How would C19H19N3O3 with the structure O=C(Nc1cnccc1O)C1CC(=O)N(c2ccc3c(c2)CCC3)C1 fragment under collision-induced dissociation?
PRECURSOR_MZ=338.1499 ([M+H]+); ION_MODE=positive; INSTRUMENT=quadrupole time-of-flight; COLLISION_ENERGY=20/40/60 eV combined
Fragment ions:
111.056 100
117.070 3
118.071 2
130.065 2
146.097 27
147.055 17
158.060 3
165.066 8
193.061 92
200.107 2
320.140 3
338.150 12
Ion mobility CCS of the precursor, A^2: 186.1
